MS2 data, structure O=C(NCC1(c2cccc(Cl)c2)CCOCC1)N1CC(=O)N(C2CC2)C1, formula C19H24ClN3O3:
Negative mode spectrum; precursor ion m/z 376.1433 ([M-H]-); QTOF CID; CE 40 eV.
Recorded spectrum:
Large, > 30 %: 195.058 [C11H12ClO-] / 125.072 [C6H9N2O-]
Medium, 5–30 %: 307.091 / 195.068 [C10H12ClN2-] / 159.079
Small, ≤ 5 %: 82.031 [C4H4NO-]
CCS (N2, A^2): 193.8
